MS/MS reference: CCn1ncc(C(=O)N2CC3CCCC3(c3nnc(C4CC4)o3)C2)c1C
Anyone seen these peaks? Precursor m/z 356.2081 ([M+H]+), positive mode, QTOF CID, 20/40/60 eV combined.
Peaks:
Tall [30-100%]: 109.0399 [C5H5N2O+] / 137.0716 [C7H9N2O+]. Medium [5-30%]: 246.1244 [C13H16N3O2+] / 356.2087 [C19H26N5O2+].
